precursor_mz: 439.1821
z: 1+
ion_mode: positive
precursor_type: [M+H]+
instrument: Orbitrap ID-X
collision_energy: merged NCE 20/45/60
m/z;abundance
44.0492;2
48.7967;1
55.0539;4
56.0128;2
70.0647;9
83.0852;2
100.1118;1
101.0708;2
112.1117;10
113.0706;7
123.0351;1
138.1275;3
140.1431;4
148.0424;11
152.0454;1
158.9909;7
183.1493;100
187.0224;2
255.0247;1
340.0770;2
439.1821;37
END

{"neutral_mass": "438.1737", "formula": "C20H27FN4O4S", "rdbe": "9", "name": "3-[2-(4-FLUOROBENZENESULFONYL)ETHYL]-N-[3-(3-METHYLPIPERIDIN-1-YL)PROPYL]-1,2,4-OXADIAZOLE-5-CARBOXAMIDE", "smiles": "CC1CCCN(CCCNC(=O)c2nc(CCS(=O)(=O)c3ccc(F)cc3)no2)C1"}
